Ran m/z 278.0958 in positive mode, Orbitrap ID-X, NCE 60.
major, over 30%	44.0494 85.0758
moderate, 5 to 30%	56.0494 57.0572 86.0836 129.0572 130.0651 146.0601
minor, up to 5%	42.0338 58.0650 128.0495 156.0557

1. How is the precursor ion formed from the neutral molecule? [M+H]+
2. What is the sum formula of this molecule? C13H15N3O2S
3. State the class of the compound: Isoquinolines and derivatives
4. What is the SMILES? c1ccc2cnccc2c1S(=O)(=O)N1CCNCC1
